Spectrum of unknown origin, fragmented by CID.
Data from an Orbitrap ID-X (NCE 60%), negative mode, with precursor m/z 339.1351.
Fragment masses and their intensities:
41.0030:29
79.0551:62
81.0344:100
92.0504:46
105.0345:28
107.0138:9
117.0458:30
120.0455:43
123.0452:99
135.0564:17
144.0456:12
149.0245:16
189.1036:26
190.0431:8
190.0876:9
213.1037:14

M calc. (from [M-H]-): 339.1351 + 1.0073 = 340.1424 Da
Got 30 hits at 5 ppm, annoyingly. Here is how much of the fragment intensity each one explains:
C19H20N2O4 +0.2 ppm, 100%
C14H21ClN6O2 +2.7 ppm, 100%
C13H21N6O3P +3.2 ppm, 100%
C12H17FN8O3 +4.7 ppm, 100%
Fragment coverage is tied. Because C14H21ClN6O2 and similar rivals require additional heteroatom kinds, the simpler C19H20N2O4 is chosen (+0.2 ppm; RDBE 11).
My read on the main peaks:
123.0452 C7H7O2-, loss of C12H12N2O2
120.0455 C7H6NO-, loss of C12H13NO3
92.0504 C6H6N-, loss of C13H13NO4
81.0344 C5H5O-, loss of C14H14N2O3
79.0551 C6H7-, loss of C13H12N2O4
The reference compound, Cc1cc(=O)oc(C)c1C(=O)Nc1ccccc1C(=O)N1CCCC1, has the formula C19H20N2O4.
